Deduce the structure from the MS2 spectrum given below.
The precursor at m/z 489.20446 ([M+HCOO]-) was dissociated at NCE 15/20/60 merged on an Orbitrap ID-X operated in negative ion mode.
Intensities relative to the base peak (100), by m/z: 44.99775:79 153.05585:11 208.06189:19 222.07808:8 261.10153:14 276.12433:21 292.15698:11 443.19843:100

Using [M+HCOO]-, the arithmetic 489.20446 - 44.9982 gives 444.2063 Da for M.
Of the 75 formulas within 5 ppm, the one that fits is C24H29FN2O5 (+0.5 ppm, RDBE 11).
Candidate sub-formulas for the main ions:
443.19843 C24H28FN2O5-, loss of formic acid from the adduct (CH2O2)
276.12433 C15H18NO4-, loss of C10H12FNO3
208.06189 C10H10NO4-, loss of C15H20FNO3
153.05585 C8H9O3-, loss of C17H21FN2O4
These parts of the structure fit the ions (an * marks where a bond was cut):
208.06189 *N(*)C(=O)c1cc(OC)c(OC)c(OC)c1
The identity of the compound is COc1cc(C(=O)N2CCCC(C)(C(=O)NCc3ccc(F)cc3)C2)cc(OC)c1OC, formula C24H29FN2O5.
